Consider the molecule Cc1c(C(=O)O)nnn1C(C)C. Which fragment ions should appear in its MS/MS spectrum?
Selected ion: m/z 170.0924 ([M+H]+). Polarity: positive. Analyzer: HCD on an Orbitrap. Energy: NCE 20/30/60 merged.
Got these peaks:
BEGIN PEAKS
* 41.0384 <5>
* 42.0337 <51>
* 43.0541 <4>
* 54.0336 <5>
* 69.0080 <12>
* 83.0125 <5>
* 84.0806 <20>
* 96.0806 <2>
* 110.0347 <51>
* 128.0453 <100>
* 152.0817 <3>
* 170.0924 <56>
END PEAKS
